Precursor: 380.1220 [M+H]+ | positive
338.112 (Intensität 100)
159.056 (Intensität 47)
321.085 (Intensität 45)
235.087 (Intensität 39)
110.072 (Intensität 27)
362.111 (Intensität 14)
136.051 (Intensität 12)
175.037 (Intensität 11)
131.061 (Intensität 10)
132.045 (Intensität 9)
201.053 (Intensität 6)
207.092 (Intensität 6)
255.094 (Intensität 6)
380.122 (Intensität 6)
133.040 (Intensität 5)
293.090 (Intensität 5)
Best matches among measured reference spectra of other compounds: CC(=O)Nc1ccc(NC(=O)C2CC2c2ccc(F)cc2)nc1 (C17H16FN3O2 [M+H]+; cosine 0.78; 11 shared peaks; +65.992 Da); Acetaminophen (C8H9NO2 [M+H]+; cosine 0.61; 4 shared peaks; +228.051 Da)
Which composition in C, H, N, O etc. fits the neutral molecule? C18H16F3N3O3
Top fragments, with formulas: 362.111 C18H15F3N3O2+; 338.112 C16H15F3N3O2+; 321.085 C16H12F3N2O2+; 136.051 C6H6N3O+; 110.072 C5H8N3+
Characteristic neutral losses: H2O (water) to 362.111, C2H2O (ketene) to 338.112
Please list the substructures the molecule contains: amide; benzene ring; pyridine; trifluoromethyl
SMILES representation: CC(=O)Nc1ccc(NC(=O)C2CC2c2ccc(OC(F)(F)F)cc2)nc1
Instrument: Bruker timsTOF Pro 2
CE: 40 eV
Collision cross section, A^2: 198.8
